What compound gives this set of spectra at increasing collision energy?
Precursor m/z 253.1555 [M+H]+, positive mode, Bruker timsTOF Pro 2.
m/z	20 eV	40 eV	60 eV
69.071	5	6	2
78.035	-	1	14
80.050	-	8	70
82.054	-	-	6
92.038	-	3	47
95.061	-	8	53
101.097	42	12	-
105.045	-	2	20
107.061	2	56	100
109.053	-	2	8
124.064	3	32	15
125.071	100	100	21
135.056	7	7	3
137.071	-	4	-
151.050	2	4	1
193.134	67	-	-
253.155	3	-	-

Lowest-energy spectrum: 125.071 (C6H9N2O+) on top. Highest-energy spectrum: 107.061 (C6H7N2+) on top.
- What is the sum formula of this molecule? C13H20N2O3
- Structure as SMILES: CCC(C)C(OC)C(=O)Nc1ccc(C)nc1O
